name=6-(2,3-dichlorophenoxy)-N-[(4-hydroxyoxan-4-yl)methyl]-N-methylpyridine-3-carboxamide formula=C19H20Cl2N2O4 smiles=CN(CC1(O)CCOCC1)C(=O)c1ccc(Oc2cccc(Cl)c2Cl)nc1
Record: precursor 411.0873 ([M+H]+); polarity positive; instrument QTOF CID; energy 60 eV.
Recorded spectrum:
mass/charge & Height & ion \\
97.066 & 4 & C6H9O+ \\
98.097 & 8 & C6H12N+ \\
124.076 & 4 & C7H10NO+ \\
140.050 & 5 &  \\
171.974 & 6 &  \\
175.020 & 5 &  \\
202.005 & 7 & C11H5ClNO+ \\
203.014 & 100 &  \\
231.009 & 8 &  \\
237.983 & 34 & C11H6Cl2NO+ \\
240.001 & 6 & C11H8Cl2NO+ \\
265.978 & 37 & C12H6Cl2NO2+ \\
